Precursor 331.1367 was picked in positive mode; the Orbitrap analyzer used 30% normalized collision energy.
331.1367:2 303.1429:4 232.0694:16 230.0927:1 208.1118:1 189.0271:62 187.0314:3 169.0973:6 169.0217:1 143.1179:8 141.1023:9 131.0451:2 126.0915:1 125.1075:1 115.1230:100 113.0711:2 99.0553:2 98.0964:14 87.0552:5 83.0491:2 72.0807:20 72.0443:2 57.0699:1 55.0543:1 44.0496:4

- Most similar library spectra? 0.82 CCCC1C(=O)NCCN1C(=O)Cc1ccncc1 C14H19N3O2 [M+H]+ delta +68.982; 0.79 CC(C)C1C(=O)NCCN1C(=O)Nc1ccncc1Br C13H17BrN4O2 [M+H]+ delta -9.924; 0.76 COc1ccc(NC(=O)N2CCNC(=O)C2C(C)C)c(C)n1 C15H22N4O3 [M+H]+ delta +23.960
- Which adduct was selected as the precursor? [M+H]+
- Candidate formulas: C13H21F3O6 (+1.2 ppm), C11H18N6O6 (+1.9 ppm), C16H23FO4S (-2.1 ppm), C14H17F3N4O2 (-2.8 ppm), C9H23N4O7P (-3.1 ppm); 29 CHNOPSFCl formulas within 5 ppm
- Elemental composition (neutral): C14H17F3N4O2
- Assign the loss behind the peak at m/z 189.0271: C7H14N2O
- Molecular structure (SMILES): CC(C)C1C(=O)NCCN1C(=O)Nc1ccc(C(F)(F)F)nc1
